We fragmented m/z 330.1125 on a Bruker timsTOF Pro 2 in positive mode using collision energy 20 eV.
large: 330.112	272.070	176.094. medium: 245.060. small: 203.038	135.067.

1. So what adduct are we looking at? [M+H]+
2. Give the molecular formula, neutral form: C16H16ClN5O
3. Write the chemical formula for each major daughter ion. 272.070 C13H11ClN5+, 176.094 C8H10N5+
4. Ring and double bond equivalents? 11
5. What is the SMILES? CC1COC(c2cccc(Cl)c2)CN1c1nccn2cnnc12
6. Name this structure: 2-(3-chlorophenyl)-5-methyl-4-{[1,2,4]triazolo[4,3-a]pyrazin-8-yl}morpholine
